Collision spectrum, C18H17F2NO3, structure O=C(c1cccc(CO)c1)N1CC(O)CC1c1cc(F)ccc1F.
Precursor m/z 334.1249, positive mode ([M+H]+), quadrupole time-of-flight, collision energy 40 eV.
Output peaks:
> 89.039 : 26.2 [C7H5+]
> 107.050 : 14.8
> 118.066 : 2.3
> 135.045 : 100.0
Collision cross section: 176.5
